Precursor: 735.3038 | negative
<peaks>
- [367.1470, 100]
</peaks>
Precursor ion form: [2M-H]-. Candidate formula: C18H22F2N2O4. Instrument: Bruker timsTOF Pro 2. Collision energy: 20 eV. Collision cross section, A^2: 261.2.
